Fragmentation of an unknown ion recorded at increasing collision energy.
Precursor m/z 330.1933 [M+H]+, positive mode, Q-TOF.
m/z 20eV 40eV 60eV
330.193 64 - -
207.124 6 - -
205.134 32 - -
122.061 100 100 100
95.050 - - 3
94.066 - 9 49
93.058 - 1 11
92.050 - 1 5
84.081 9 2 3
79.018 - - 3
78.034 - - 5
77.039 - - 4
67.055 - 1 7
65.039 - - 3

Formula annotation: C17H23N5O2
Assigned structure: C(c1ccc(OC)nc1)N1CCCC(n2ccc(C(=O)NC)n2)C1
